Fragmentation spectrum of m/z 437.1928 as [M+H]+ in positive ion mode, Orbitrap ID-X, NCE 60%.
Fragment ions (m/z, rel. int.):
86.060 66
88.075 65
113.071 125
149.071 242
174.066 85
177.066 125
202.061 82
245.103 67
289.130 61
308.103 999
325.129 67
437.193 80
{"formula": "C22H24N6O4", "smiles": "COC(=O)c1ccc(Nc2nc(Nc3cccc(OC)c3)nc(N3CCOCC3)n2)cc1"}
